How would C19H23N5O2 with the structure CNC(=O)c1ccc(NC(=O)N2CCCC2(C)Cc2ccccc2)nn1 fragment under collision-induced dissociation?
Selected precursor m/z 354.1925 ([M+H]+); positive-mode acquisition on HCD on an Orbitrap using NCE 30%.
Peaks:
SMALL PEAKS, up to 5%: m/z 84.081 [C5H10N+]; 91.054 [C7H7+]; 354.192 [C19H24N5O2+]
MID-SIZE PEAKS, 5 to 30%: m/z 176.143 [C12H18N+]; 179.056 [C7H7N4O2+]
BIG PEAKS, over 30%: m/z 202.122 [C13H16NO+]; 153.077 [C6H9N4O+]
